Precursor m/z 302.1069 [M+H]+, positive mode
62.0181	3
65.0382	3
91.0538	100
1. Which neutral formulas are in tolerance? C14H15N5OS (-0.4 ppm), C15H21Cl2NO (-1.3 ppm), C10H18ClF2N3O3 (-2.8 ppm), C11H13F2N5O3 (+3.2 ppm); 19 CHNOPSFCl formulas within 5 ppm
2. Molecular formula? C14H15N5OS
3. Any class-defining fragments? 91.0538 = benzyl/tropylium
4. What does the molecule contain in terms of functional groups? alcohol, thioether, benzene ring, imidazole, pyrimidine
5. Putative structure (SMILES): Nc1ncn(Cc2ccccc2)c2nc(SCCO)nc1-2
6. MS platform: Orbitrap ID-X
7. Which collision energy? NCE 60%
